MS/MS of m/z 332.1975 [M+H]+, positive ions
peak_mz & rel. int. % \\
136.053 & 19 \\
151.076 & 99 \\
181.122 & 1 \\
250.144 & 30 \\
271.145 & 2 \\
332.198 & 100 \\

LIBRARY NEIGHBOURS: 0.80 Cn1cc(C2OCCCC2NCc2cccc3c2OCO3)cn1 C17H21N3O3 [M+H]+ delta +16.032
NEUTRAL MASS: 331.1896
CANDIDATE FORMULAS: C18H25N3O3 (+1.9 ppm), C16H30NO4P (-3.1 ppm), C13H26ClN7O (+4.5 ppm), C12H27F2N3O5 (-5.0 ppm), C18H25F4N (-6.3 ppm); 23 CHNOPSFCl formulas within 10 ppm
FORMULA: C18H25N3O3
PRECURSOR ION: C18H26N3O3+
FRAGMENTS: 250.144 C14H20NO3+, 151.076 C9H11O2+
SMILES: COc1cccc(CN2CCOC(C)(c3cnn(C)c3)C2)c1OC
INSTRUMENT: Bruker timsTOF Pro 2
COLLISION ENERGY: 20 eV
CCS: 174.2
